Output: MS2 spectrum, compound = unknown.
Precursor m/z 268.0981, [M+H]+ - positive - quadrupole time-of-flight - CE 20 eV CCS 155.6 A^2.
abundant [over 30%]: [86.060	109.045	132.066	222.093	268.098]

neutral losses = CH2O2 (formic acid (or H2O + CO)) to 222.093
formula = C13H14FNO4
smiles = O=C(O)C1CN(C(=O)Cc2cccc(F)c2)CCO1
